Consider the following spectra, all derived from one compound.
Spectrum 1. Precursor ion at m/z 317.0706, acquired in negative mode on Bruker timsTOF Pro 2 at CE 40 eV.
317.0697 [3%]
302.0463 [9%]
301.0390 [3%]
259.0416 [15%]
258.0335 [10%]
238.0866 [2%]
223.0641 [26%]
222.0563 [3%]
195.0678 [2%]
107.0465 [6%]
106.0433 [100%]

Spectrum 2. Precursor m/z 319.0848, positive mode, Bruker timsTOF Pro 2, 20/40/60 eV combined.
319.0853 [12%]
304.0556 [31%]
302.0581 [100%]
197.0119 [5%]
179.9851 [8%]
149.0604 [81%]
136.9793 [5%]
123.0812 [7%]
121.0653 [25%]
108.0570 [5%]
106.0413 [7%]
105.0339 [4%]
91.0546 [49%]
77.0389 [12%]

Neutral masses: 318.0779 from 317.0706 as [M-H]-, 318.0775 from 319.0848 as [M+H]+.
1. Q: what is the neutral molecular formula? C16H15ClN2O3
2. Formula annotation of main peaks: from the [M-H]- precursor, 302.0463 C15H11ClN2O3-, 301.0390 C15H10ClN2O3-, 259.0416 C14H10ClNO2-, 258.0335 C14H9ClNO2-
3. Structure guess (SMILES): COc1cc(C(=O)Nc2ccc(Cl)c(C(N)=O)c2)ccc1C
